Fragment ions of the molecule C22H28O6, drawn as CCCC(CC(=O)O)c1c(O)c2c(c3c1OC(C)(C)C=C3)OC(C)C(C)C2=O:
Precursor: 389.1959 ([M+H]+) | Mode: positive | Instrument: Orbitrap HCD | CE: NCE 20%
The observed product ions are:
strong (>30%): 329.1751 [C20H25O4+] 371.1858 [C22H27O5+] 389.1966 [C22H29O6+]
weak (<5%): 287.1280 [C17H19O4+]
